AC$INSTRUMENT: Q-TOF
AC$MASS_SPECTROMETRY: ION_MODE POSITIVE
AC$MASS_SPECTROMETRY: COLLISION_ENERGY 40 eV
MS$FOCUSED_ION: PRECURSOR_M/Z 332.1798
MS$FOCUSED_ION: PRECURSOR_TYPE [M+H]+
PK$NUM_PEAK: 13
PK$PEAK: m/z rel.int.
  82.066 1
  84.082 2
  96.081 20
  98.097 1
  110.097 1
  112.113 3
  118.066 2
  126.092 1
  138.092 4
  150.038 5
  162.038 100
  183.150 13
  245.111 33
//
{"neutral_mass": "331.1718", "formula": "C18H25N3OS", "rdbe": "8", "smiles": "CCNC(=O)CC1CCCCN1Cc1nc2cc(C)ccc2s1", "name": "N-ethyl-2-{1-[(5-methyl-1,3-benzothiazol-2-yl)methyl]piperidin-2-yl}acetamide"}
